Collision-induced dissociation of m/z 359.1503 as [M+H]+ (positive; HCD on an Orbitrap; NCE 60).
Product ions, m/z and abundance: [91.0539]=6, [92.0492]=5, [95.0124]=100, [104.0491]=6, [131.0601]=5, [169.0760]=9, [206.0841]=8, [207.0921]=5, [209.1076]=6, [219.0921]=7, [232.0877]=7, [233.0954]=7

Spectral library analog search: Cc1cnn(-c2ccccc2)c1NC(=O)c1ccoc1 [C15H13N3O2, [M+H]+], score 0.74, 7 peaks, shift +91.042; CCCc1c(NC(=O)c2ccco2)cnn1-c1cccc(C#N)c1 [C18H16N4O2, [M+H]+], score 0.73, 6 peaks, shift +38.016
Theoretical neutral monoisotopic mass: 358.1430
Write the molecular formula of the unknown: C21H18N4O2
Anyone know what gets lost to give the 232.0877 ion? C6H9NO2
Which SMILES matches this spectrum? Cc1ccccc1-n1nc2c(c1-n1cccc1)CN(C(=O)c1ccco1)C2
